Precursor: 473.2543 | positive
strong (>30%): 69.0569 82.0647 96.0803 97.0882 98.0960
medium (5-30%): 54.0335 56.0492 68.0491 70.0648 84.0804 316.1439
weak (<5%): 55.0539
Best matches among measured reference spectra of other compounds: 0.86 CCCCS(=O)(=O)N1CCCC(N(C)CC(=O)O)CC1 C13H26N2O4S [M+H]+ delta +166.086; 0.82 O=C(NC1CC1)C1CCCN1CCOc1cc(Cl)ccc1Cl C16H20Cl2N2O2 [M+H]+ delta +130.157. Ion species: [M+H]+. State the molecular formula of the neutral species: C28H32N4O3. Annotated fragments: 98.0960 C6H12N+, 97.0882 C6H11N+, 96.0803 C6H10N+, 82.0647 C5H8N+, 69.0569 C4H7N+. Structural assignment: C1=CCOCc2cc(ccc2OCCN2CCCC2)Nc2nccc(n2)-c2cccc(c2)COC1. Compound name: Pacritinib. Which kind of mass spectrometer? Orbitrap ID-X. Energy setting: NCE 60.
